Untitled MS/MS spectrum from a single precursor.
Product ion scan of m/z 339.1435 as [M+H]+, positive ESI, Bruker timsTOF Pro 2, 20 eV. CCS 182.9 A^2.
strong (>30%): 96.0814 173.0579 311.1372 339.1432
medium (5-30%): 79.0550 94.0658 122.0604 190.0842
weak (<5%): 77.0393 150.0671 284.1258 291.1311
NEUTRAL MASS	338.1354
PRECURSOR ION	C16H18F3N4O+
FRAGMENTS	190.0842 C9H11F3N+, 173.0579 C9H8F3+
FORMULA	C16H17F3N4O
RDBE	9
GROUPS	amide; benzene ring; trifluoromethyl
SMILES	Cc1cccc(C(NC(=O)C2CCc3[nH]nnc3C2)C(F)(F)F)c1
